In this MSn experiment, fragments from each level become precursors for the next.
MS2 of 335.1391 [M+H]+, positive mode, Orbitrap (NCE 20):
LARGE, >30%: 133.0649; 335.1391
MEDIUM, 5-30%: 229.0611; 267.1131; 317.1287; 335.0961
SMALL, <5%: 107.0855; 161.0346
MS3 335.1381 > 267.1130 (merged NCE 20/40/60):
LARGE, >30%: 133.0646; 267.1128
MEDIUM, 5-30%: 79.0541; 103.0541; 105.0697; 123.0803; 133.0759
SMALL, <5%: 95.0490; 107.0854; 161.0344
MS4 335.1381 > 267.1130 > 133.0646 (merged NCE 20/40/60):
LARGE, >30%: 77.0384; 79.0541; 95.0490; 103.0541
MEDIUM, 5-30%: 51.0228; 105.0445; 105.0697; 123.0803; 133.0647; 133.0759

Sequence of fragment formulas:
C20H19N2O3+ -(C4H4O)-> C16H15N2O2+ -(C7H6N2O)-> C9H9O+
Molecular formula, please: C20H18N2O3. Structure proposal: c1ccc(C(=O)Nc2cccc(NC(=O)c3ccc(CC)cc3)c2)o1.
